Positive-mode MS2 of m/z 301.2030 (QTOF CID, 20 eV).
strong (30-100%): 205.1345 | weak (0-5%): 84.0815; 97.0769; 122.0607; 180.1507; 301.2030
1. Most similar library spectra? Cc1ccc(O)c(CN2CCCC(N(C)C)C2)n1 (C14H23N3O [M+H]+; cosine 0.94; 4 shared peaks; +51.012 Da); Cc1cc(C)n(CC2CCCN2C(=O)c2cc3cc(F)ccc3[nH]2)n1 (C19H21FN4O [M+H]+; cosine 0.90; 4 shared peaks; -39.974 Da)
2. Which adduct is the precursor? [M+H]+
3. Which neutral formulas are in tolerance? C9H26ClFN8 (+1.4 ppm), C17H24N4O (+2.4 ppm), C15H29N2O2P (-3.1 ppm), C16H29ClN2O (-3.7 ppm), C14H28N4OS (-8.9 ppm); 11 CHNOPSFCl formulas within 10 ppm
4. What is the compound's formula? C17H24N4O
5. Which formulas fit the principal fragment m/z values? 205.1345 C12H17N2O+, 84.0815 C5H10N+
6. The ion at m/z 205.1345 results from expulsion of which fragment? C5H8N2
7. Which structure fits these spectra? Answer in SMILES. CCn1ccnc1C1CCCCN1Cc1nc(C)ccc1O
